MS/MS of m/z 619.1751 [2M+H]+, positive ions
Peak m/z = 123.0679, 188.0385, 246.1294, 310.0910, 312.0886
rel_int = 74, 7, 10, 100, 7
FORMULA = C15H16FNO3S
FRAGMENTS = 310.0910 C15H17FNO3S+; 123.0679 C7H9NO+
SMILES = CC(c1ccccc1F)S(=O)(=O)Cc1ccn(C)c(=O)c1
INSTRUMENT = Bruker timsTOF Pro 2
COLLISION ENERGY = stepped 20/40/60 eV
CCS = 229.1
